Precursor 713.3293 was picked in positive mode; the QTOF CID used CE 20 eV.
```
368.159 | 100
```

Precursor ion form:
[2M+Na]+
Molecule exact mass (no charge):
345.1689
Deduce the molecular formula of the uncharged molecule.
C18H23N3O4
